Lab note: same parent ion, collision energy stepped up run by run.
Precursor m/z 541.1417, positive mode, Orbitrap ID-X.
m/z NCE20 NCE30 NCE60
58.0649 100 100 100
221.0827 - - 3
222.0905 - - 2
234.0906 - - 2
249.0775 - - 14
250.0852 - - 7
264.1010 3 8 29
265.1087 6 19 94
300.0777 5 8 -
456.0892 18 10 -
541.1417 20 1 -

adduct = [M+H]+
formula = C25H25ClN6O4S
smiles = COc1ccc(Cl)c(Nc2nc3ccccc3nc2NS(=O)(=O)c2cccc(NC(=O)C(C)(C)N)c2)c1
name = Pilaralisib
